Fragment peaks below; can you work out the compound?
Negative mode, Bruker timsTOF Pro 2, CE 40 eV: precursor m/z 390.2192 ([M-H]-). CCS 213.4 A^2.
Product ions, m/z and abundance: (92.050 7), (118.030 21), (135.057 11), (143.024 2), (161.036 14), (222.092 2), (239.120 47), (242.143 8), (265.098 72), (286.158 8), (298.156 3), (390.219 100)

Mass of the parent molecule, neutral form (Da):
391.2260
What's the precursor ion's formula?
C24H28N3O2-
Annotate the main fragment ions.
265.098 C16H13N2O2-; 239.120 C15H15N2O-; 161.036 C8H5N2O2-; 135.057 C7H7N2O-; 118.030 C7H4NO-
What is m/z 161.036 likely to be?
C8H5N2O2-
What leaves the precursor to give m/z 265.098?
C8H15N
Which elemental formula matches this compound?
C24H29N3O2
Calc. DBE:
12
Anyone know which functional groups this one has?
amide, urea, benzene ring
2D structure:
O=C(NCCc1ccccc1)c1ccc(NC(=O)N2CCCC3(CC2)CC3)cc1
